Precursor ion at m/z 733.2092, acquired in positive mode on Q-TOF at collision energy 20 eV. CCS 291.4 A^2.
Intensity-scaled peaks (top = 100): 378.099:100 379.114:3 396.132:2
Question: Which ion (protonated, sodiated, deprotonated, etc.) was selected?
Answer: [2M+Na]+
Question: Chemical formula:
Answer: C16H21NO6S
Question: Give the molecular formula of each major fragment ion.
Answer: 378.099 C16H21NNaO6S+
